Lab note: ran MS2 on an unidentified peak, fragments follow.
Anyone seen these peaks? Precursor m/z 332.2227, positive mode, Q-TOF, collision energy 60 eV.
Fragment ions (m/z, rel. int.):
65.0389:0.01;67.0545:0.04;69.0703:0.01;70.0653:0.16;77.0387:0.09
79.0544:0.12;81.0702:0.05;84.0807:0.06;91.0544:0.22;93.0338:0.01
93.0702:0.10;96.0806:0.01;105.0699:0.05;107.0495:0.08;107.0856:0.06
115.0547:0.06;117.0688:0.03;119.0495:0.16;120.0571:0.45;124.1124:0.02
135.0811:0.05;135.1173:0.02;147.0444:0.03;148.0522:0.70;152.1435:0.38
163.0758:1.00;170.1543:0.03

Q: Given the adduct [M+H]+, what is the neutral mass? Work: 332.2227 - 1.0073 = 331.2154 Da.
Exam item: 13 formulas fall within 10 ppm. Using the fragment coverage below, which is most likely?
C13H29N7OS 0.0 ppm, 76%
C20H29NO3 +2.1 ppm, 99%
C15H30ClN5O +4.6 ppm, 70%
C14H30N5O2P +5.2 ppm, 68%
C13H26FN7O2 +6.7 ppm, 68%
Top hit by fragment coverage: C20H29NO3 [+2.1 ppm, RDBE 7]
Product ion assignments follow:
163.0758 C10H11O2+, loss of C10H19NO
152.1435 C10H18N+, loss of C10H12O3
148.0522 C9H8O2+, loss of C11H22NO
120.0571 C8H8O+, loss of C12H22NO2
119.0495 C8H7O+, loss of C12H23NO2
91.0544 C7H7+, loss of C13H23NO3; benzyl/tropylium
70.0653 C4H8N+, loss of C16H22O3; pyrrolinium (proline/pyrrolidine immonium)
Explained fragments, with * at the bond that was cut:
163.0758 *C(=O)c1ccc(C(C)C)cc1O
152.1435 *C1CCCCC1C1CCCN1*
70.0653 *C1CCCN1*
Taken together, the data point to 2-[2-(2-hydroxycyclohexyl)pyrrolidine-1-carbonyl]-5-(propan-2-yl)phenol (C20H29NO3; CC(C)c1ccc(C(=O)N2CCCC2C2CCCCC2O)c(O)c1).
